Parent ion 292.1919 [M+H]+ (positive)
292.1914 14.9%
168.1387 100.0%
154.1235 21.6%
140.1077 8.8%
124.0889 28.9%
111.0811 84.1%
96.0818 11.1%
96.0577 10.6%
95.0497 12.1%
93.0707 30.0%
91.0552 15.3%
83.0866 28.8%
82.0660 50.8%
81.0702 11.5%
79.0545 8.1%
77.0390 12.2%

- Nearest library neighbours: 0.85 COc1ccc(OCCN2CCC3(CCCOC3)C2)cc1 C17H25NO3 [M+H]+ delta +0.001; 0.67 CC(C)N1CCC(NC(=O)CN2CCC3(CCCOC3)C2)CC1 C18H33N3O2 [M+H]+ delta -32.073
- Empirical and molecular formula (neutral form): C17H25NO3
- Fragmentation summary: 168.1387 C10H18NO+; 124.0889 C8H12O+; 111.0811 C7H11O+; 93.0707 C7H9+; 82.0660 C5H8N+
- Which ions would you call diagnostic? 77.0390 = phenyl
- Which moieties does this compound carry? methoxy, tertiary amine, benzene ring, pyrrolidine
- Predicted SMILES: c1ccc(OC)c(OCCN2CCC3(CCCOC3)C2)c1
- Which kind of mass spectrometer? Bruker timsTOF Pro 2
- Which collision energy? 40 eV
